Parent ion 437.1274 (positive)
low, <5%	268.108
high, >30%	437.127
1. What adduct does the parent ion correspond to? [M+H]+
2. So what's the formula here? C22H20N4O4S
3. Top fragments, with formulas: 268.108 C15H14N3O2+
4. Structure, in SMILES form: COc1ccc(-c2cc3nc4c(c(=O)n3[nH]2)CN(S(=O)(=O)c2ccccc2)CC4)cc1
5. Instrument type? Orbitrap ID-X
6. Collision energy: 20% (normalized)
